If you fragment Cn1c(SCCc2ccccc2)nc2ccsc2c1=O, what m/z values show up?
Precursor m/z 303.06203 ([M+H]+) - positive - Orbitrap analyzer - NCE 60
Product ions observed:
m/z=79.05376, y=0.18, ion=C6H7+
m/z=95.04865, y=0.05
m/z=103.05374, y=0.12, ion=C8H7+
m/z=105.06939, y=1.00, ion=C8H9+
m/z=167.95689, y=0.05, ion=C6H2NOS2+
